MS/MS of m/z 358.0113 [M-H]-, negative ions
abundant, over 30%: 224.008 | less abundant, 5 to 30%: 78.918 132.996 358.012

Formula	C14H18BrNO3S
Precursor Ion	C14H17BrNO3S-
Groups	amide, sulfone, benzene ring, aryl bromide
Smiles	Cc1c(Br)ccc2c1N(C(=O)C(C)S(C)(=O)=O)CCC2
Name	1-(7-bromo-8-methyl-1,2,3,4-tetrahydroquinolin-1-yl)-2-methanesulfonylpropan-1-one
Instrument	Bruker timsTOF Pro 2
Collision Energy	20 eV
Ccs	171.2
